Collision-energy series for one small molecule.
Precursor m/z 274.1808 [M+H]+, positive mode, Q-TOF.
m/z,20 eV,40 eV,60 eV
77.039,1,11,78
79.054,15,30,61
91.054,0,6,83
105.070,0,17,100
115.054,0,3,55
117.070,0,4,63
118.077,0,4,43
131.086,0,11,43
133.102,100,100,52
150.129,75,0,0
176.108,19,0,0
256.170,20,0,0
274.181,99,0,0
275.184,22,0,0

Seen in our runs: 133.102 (C10H13+) tops the low-energy scan, 105.070 (C8H9+) tops the high-energy scan.
{"fragments": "256.170 C17H22NO+, 176.108 C11H14NO+, 150.129 C10H16N+, 133.102 C10H13+, 131.086 C10H11+, 118.077 C9H10+, 117.070 C9H9+, 115.054 C9H7+", "formula": "C17H23NO2", "smiles": "Cc1cc(C)cc(CCNC(=O)C2CC3CCC2O3)c1", "name": "N-[2-(3,5-dimethylphenyl)ethyl]-7-oxabicyclo[2.2.1]heptane-2-carboxamide"}
